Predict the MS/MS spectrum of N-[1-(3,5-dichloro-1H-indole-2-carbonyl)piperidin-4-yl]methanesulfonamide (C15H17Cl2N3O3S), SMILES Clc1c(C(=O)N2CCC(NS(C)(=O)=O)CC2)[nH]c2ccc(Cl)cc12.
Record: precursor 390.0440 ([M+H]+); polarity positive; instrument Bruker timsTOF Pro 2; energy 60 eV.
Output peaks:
183.972,999;156.961,811;84.081,662 = C5H10N+;211.967,556 = C9H4Cl2NO+;82.065,40 = C5H8N+;179.086,24
CCS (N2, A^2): 184.6
